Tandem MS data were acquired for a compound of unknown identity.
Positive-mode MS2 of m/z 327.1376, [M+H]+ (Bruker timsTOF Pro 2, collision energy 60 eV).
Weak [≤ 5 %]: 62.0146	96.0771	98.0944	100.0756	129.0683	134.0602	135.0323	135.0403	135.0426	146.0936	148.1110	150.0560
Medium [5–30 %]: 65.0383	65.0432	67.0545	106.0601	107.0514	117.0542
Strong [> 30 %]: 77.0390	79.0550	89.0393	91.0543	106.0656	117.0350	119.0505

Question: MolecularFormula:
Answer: C15H22N2O4S
Question: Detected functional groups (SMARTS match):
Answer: amide; sulfonamide; benzene ring
Question: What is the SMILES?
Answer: CCN(CC1CCOC1)S(=O)(=O)c1ccc(C)c(C(N)=O)c1
Question: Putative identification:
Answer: 5-{ethyl[(oxolan-3-yl)methyl]sulfamoyl}-2-methylbenzamide
